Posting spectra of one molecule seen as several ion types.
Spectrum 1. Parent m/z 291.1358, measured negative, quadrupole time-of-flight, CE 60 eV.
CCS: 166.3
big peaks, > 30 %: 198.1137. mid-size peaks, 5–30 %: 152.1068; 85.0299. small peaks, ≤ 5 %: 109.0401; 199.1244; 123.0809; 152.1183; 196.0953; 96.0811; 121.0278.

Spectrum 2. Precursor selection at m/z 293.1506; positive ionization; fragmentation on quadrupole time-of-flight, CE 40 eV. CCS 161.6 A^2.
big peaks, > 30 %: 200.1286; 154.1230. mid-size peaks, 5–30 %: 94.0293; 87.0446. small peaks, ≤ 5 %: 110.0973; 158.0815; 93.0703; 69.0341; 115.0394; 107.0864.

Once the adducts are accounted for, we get 292.1431 from 291.1358 as [M-H]-, 292.1433 from 293.1506 as [M+H]+.
- Top-ranked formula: C15H20N2O4
- Note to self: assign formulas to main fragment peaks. from the [M+H]+ precursor, 200.1286 C10H18NO3+, 154.1230 C9H16NO+, 110.0973 C7H12N+, 94.0293 C5H4NO+, 87.0446 C4H7O2+
- Output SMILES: O=C(O)C1CCC(C2CCN(C(=O)c3ccc[nH]3)CC2)O1
